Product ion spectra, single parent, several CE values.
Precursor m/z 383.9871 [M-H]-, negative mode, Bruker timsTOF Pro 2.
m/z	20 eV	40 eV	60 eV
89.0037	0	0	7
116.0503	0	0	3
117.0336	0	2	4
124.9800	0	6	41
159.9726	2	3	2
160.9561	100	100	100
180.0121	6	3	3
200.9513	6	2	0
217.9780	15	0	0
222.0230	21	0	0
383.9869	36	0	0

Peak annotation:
222.0230 C10H8NO3S-; 217.9780 C8H6Cl2NO2-; 160.9561 C6H3Cl2O-; 124.9800 C6H2ClO-
Formula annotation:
C16H13Cl2NO4S
Which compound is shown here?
2-(2,4-dichlorophenoxy)-N-(1,1-dioxo-2,3-dihydro-1lambda6-benzothiophen-3-yl)acetamide
Deduced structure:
c1cc(Cl)cc(Cl)c1OCC(=O)NC1CS(=O)(=O)c2ccccc21
